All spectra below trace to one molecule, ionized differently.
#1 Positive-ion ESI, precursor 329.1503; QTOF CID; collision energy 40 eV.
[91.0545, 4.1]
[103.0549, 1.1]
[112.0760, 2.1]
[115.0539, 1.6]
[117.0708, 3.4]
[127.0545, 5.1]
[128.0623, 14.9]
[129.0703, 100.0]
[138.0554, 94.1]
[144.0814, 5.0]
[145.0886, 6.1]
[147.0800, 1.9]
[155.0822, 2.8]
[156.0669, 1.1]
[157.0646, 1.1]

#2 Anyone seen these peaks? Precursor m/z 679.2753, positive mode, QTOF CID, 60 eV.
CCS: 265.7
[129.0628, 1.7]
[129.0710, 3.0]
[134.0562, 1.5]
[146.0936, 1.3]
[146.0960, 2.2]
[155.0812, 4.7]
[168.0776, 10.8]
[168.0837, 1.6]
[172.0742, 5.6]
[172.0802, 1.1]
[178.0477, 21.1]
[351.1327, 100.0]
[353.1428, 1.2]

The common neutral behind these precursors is 328.1430 from 329.1503 as [M+H]+; 328.1430 from 679.2753 as [2M+Na]+.
formula: C18H20N2O4
fragments: from the [M+H]+ precursor, 145.0886 C10H11N+, 138.0554 C7H8NO2+, 129.0703 C10H9+, 128.0623 C10H8+, 127.0545 C10H7+
smiles: C1CC(C(=O)O)N(C(=O)c2cc(C(C)C)on2)C1c1ccccc1
